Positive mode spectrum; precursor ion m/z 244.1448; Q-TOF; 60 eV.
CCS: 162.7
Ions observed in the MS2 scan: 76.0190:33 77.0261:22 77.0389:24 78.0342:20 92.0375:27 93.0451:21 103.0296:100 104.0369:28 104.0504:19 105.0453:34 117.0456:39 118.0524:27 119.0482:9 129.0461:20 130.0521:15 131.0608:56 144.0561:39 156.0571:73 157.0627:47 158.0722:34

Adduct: [M+H]+
Precursor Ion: C14H18N3O+
Fragments: 156.0571 C9H6N3+, 144.0561 C8H6N3+, 103.0296 C6H3N2+
Formula: C14H17N3O
Smiles: C(#N)c1ccc(NC2C3CCOC3C2(C)C)cn1
